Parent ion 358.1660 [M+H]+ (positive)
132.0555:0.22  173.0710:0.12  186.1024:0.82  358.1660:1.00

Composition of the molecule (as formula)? C21H19N5O
Interpreted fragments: 186.1024 C11H12N3+, 173.0710 C10H9N2O+, 132.0555 C7H6N3+
Loss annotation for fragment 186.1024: C10H8N2O
Predicted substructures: nitrile, benzene ring, pyridine, piperidine
Which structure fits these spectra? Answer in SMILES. c1cccc(-c2ccc(=O)n(C3CCN(c4cc(C#N)ccn4)CC3)n2)c1
MS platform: Orbitrap ID-X
Collision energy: 20% (normalized)
